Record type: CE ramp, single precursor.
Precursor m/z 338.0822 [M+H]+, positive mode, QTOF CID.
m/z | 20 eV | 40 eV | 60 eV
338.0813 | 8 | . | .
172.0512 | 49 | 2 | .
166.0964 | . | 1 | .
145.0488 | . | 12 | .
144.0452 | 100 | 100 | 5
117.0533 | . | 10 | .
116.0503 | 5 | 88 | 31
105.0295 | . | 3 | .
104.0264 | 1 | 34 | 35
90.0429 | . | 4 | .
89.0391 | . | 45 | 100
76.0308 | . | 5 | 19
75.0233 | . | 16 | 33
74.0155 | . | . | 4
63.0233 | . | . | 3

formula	C15H11N7OS
smiles	s1cccc1-c1nnc(NC(=O)c2ccc(-n3ccnn3)cc2)[nH]1
name	N-[5-(thiophen-2-yl)-4H-1,2,4-triazol-3-yl]-4-(1H-1,2,3-triazol-1-yl)benzamide
